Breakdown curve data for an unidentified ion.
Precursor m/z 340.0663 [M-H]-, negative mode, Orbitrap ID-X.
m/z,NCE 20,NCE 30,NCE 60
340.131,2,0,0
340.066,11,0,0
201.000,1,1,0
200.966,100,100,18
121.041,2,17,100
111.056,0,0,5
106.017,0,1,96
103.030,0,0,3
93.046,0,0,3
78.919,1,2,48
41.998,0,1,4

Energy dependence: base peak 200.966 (C6H6BrN2O-) at low CE -> 121.041 (C6H5N2O-) at high CE.
Fragments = 200.966 C6H6BrN2O-, 121.041 C6H5N2O-, 78.919 Br-
Formula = C14H20BrN3O2
Smiles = CC(C)C1(CNC(=O)Nc2cc(=O)n(C)cc2Br)CC1
